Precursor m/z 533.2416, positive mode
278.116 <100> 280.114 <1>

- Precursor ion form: [2M+Na]+
- Composition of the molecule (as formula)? C16H17NO2
- What's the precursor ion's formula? C32H34N2NaO4+
- Exercise: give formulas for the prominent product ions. 278.116 C16H17NNaO2+
- Instrument: Bruker timsTOF Pro 2
- Energy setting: 20 eV
- CCS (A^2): 231.3
